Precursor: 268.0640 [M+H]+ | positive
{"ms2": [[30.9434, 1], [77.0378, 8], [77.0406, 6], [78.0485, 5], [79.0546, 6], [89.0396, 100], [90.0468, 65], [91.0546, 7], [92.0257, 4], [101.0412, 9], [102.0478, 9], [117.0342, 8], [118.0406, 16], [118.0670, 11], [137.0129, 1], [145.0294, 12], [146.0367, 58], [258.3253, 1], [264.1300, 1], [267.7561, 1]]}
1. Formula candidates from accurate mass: C12H13NO4S (+0.7 ppm), C10H15F2NOS2 (+1.5 ppm), C11H16Cl2FNO (-9.6 ppm); 27 CHNOPSFCl formulas within 10 ppm
2. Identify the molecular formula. C12H13NO4S
3. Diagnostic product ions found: 77.0378 = phenyl
4. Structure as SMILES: CC(C)NS(=O)(=O)c1ccc2oc(=O)ccc2c1
5. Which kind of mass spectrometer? Bruker timsTOF Pro 2
6. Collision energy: 60 eV
7. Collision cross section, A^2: 162.0
